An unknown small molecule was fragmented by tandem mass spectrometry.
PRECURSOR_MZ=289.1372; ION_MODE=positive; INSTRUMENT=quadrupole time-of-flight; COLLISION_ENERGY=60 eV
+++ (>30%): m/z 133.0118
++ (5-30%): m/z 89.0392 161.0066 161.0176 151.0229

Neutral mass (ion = [M+H]+): 289.1372 - 1.0073 = 288.1299 Da.
Elemental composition C16H20N2OS (+1.0 ppm, RDBE 8), picked from 28 formulas within 10 ppm.
With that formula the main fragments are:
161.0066 C9H5OS+, loss of C7H16N2
133.0118 C8H5S+, loss of C8H16N2O
Fragment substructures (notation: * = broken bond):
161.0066 *C(=O)c1ccc2sccc2c1
133.0118 *c1ccc2sccc2c1
Pretty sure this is CC(N)C1CCCN(C(=O)c2ccc3sccc3c2)C1 - formula checks out as C16H20N2OS.
